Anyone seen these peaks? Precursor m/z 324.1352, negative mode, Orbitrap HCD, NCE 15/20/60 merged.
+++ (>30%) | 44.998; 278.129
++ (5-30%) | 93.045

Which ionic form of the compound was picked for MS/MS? [M+HCOO]-
Identify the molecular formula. C17H17N3O
Which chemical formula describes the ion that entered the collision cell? C18H18N3O3-
Calc. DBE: 11
Structure, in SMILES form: Cn1cc(C(=O)C2CCc3nc[nH]c3C2)c2ccccc21
Can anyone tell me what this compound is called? Ramosetron
